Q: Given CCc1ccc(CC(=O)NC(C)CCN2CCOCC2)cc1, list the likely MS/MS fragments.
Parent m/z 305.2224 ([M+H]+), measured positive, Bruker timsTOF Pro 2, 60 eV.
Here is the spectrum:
(119.0858, 100) C9H11+|(91.0546, 34) C7H7+|(117.0704, 14) C9H9+|(104.0625, 8) C8H8+
(103.0544, 6) C8H7+|(100.0760, 6) C5H10NO+|(115.0546, 3) C9H7+|(93.0704, 2) C7H9+
(79.0550, 2) C6H7+|(77.0389, 2) C6H5+
CCS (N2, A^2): 174.1
